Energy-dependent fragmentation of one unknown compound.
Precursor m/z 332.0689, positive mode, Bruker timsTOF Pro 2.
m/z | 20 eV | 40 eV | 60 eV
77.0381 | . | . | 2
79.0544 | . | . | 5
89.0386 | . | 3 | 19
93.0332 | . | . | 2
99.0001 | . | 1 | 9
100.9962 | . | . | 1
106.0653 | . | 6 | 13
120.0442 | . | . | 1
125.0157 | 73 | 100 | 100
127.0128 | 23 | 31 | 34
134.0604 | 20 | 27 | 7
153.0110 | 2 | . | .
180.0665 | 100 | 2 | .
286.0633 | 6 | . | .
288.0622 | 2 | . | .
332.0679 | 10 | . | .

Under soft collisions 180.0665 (C9H10NO3+) leads; under hard collisions 125.0157 (C7H6Cl+) leads.
Selected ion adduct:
[M+H]+
What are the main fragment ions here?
180.0665 C9H10NO3+, 134.0604 C8H8NO+, 125.0157 C7H6Cl+, 106.0653 C7H8N+, 89.0386 C7H5+
Assigned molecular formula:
C17H14ClNO4
What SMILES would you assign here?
O=C(O)C1CN(C(=O)Cc2ccccc2Cl)c2ccccc2O1
